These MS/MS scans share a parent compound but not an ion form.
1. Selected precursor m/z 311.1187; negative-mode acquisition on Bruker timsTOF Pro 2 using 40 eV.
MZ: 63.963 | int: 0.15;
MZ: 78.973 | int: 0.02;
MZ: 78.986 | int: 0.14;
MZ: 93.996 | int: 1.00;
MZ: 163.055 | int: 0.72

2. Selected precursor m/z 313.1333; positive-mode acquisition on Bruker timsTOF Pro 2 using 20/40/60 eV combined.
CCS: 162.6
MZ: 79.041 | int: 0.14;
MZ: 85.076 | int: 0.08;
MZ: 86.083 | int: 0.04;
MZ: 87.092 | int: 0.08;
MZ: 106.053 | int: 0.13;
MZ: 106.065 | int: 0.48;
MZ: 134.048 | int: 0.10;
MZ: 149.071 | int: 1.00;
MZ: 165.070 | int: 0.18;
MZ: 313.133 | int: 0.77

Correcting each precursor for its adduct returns 312.1260 from 311.1187 as [M-H]-, 312.1260 from 313.1333 as [M+H]+.
Candidate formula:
C13H20N4O3S
Assign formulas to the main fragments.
from the [M-H]- precursor, 163.055 C5H11N2O2S-; 93.996 CH4NO2S-; 78.986 CH3O2S-; 63.963 O2S-
Which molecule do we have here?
4-methanesulfonyl-N-[1-(pyridin-3-yl)ethyl]piperazine-1-carboxamide
Structure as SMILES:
CC(NC(=O)N1CCN(S(C)(=O)=O)CC1)c1cccnc1
